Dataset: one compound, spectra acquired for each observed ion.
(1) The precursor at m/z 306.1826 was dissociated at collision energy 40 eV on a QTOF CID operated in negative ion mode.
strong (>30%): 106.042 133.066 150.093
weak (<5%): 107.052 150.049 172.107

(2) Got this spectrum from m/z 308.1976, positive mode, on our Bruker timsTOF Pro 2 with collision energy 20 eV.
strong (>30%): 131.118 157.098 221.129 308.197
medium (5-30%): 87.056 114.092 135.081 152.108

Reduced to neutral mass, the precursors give 307.1899 from 306.1826 as [M-H]-, 307.1903 from 308.1976 as [M+H]+.
{"formula": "C16H25N3O3", "fragments": "from the [M-H]- precursor, 150.093 C9H12NO-; 133.066 C9H9O-; 107.052 C7H7O-", "smiles": "c1cc(CC(C)NC(=O)NCCN2CCOCC2)ccc1O"}
